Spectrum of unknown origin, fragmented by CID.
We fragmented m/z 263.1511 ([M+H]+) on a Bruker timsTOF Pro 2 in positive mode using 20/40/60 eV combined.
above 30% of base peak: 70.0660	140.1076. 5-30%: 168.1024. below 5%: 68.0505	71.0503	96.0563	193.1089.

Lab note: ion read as [M+H]+, so M = 263.1511 - 1.0073 = 262.1438 Da.
Mass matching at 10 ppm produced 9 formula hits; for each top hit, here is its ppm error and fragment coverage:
C10H19FN4O3 -1.1 ppm, 98%
C11H23N2O3P -3.1 ppm, 100%
C13H18N4O2 +3.2 ppm, 100%
C8H19ClN8 +6.5 ppm, 99%
The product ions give C13H18N4O2 and C11H23N2O3P the same support; formula: C13H18N4O2 (+3.2 ppm, RDBE 7).
Fragment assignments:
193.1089 C9H13N4O+, loss of C4H6O
168.1024 C9H14NO2+, loss of C4H5N3
140.1076 C8H14NO+, loss of C5H5N3O
70.0660 C4H8N+, loss of C9H11N3O2; pyrrolinium (proline/pyrrolidine immonium)
These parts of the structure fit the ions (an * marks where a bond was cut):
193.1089 *N1CCCC1C(=O)Nc1cnccn1
168.1024 *C(=O)C1CCCN1C(=O)CCC
140.1076 *C1CCCN1C(=O)CCC
70.0660 *C1CCCN1*
The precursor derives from 1-butanoyl-N-(pyrazin-2-yl)pyrrolidine-2-carboxamide (C13H18N4O2), SMILES CCCC(=O)N1CCCC1C(=O)Nc1cnccn1.
